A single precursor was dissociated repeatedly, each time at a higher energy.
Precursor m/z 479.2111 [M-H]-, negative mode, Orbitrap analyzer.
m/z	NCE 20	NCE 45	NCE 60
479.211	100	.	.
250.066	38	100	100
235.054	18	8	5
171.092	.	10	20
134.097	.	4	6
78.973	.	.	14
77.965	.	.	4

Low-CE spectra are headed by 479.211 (C26H31N4O3S-); high-CE spectra are headed by 250.066 (C11H12N3O2S-).
- Deduce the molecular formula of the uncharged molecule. C26H32N4O3S
- Any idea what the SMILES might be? Cc1cc(C)c(NC(=O)C2CCN(S(=O)(=O)c3c(C)nn(-c4ccccc4)c3C)CC2)c(C)c1
- What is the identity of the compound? 1-[(3,5-DIMETHYL-1-PHENYL-1H-PYRAZOL-4-YL)SULFONYL]-N-(2,4,6-TRIMETHYLPHENYL)PIPERIDINE-4-CARBOXAMIDE
